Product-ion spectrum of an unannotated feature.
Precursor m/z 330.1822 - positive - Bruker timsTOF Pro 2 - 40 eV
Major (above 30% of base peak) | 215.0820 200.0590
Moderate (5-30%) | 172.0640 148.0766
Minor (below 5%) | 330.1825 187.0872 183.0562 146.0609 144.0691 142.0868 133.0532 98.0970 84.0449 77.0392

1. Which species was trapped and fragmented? [M+H]+
2. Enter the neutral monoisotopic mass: 329.1739
3. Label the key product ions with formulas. 215.0820 C12H11N2O2+, 200.0590 C11H8N2O2+, 183.0562 C11H7N2O+, 172.0640 C10H8N2O+
4. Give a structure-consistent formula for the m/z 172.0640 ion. C10H8N2O+
5. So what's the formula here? C18H23N3O3
6. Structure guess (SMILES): COc1ccccc1-n1ncc(C(=O)N2CC(C)OC(C)C2)c1C
7. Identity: (2R,6S)-4-[1-(2-methoxyphenyl)-5-methyl-1H-pyrazole-4-carbonyl]-2,6-dimethylmorpholine
